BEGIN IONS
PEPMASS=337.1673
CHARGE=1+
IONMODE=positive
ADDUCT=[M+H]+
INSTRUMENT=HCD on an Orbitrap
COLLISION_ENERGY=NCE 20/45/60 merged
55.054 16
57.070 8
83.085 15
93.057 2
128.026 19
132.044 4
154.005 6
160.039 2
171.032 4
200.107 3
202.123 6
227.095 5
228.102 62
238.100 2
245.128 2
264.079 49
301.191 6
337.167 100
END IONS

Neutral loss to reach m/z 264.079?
C4H11N
Deduce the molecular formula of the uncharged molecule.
C18H25ClN2O2
SMILES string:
Clc1ccc(C(=O)NCC(C)C)cc1NC(=O)CC1CCCC1
Compound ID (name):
4-chloro-3-[(cyclopentylacetyl)amino]-N-isobutylbenzamide
